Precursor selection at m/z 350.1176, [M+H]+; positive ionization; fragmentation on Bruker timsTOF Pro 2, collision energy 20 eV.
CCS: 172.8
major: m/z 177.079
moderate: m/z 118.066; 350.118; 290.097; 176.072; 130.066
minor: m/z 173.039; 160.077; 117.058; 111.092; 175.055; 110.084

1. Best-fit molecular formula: C16H19N3O4S
2. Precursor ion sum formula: C16H20N3O4S+
3. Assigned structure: n1c(CC)c(S(=O)(=O)N2CC(CC(=O)O)c3ccccc32)cn1C
